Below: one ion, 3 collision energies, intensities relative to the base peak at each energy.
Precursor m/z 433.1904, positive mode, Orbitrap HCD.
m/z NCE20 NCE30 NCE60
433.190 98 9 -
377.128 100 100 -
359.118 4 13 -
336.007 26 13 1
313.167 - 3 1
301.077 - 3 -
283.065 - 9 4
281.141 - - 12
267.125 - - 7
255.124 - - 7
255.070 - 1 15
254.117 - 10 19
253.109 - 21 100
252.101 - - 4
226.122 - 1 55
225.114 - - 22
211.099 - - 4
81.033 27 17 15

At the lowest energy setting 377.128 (C17H21N4O4S+) is the base peak; at the highest, 253.109 (C14H13N4O+) is.
1. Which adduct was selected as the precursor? [M+H]+
2. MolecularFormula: C21H28N4O4S
3. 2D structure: Cc1[nH]nc(Nc2ccnc3cc(OCCOC)c(S(=O)(=O)C(C)(C)C)cc23)c1C
4. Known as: RIP2 kinase inhibitor 2
